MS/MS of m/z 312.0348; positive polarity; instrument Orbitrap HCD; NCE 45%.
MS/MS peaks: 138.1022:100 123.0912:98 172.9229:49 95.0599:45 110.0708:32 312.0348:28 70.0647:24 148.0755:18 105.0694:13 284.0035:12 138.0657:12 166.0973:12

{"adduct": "[M+H]+", "formula": "C12H14BrN3O2", "smiles": "CCn1nc(C)c(NC(=O)c2ccc(Br)o2)c1C"}
